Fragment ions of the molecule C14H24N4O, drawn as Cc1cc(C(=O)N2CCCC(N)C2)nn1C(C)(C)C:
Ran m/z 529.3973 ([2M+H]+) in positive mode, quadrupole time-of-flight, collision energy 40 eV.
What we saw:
84.082:15.7(C5H10N+) 209.139:42.5(C10H17N4O+) 247.192:6.8(C14H23N4+) 265.204:100.0(C14H25N4O+)
